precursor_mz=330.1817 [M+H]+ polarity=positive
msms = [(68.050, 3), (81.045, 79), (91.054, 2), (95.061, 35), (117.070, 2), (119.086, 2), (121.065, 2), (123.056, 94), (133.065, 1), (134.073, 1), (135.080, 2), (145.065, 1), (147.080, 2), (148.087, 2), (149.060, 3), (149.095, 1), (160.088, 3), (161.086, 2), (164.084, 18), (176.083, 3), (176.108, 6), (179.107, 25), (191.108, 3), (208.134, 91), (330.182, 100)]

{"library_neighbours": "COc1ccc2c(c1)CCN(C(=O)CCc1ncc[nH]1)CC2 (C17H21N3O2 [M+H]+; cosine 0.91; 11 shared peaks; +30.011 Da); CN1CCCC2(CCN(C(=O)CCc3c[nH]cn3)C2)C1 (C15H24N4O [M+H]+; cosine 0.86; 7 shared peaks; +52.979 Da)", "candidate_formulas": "C13H26F3N3OS (-1.4 ppm), C18H23N3O3 (+1.5 ppm), C14H27F3NO2P (+3.9 ppm), C13H24ClN7O (+4.1 ppm); 35 CHNOPSFCl formulas within 10 ppm", "formula": "C18H23N3O3", "rdbe": "9", "smiles": "COc1cc2c(cc1OC)CCN(C(=O)CCc1c[nH]cn1)CC2", "instrument": "Bruker timsTOF Pro 2", "collision_energy": "stepped 20/40/60 eV", "ccs": "168.2"}
